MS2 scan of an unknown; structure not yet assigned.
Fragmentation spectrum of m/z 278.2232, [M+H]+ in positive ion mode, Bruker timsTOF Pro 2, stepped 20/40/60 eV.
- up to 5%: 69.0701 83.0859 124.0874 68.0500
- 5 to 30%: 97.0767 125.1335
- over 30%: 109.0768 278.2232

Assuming [M+H]+, subtracting the adduct gives 278.2232 - 1.0073 = 277.2159 Da for the neutral.
Even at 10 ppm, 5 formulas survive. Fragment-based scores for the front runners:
C16H27N3O +1.8 ppm, 100%
C14H32NO2P -4.1 ppm, 85%
C9H24FN9 +7.4 ppm, 26%
The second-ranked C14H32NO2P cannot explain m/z 97.0767, whereas C16H27N3O assigns it as C5H9N2+.
C16H27N3O was retained as the molecular formula: +1.8 ppm, RDBE 5, best fragment agreement.
Fragment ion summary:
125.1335 C9H17+, loss of C7H11N3O
109.0768 C6H9N2+, loss of C10H19NO
97.0767 C5H9N2+, loss of C11H19NO
69.0701 C5H9+, loss of C11H19N3O
Thus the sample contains (1R,3S)-N-[(1,3-dimethyl-1H-pyrazol-5-yl)methyl]-1,2,2,3-tetramethylcyclopentane-1-carboxamide (C16H27N3O), drawn as Cc1cc(CNC(=O)C2(C)CCC(C)C2(C)C)n(C)n1.
Record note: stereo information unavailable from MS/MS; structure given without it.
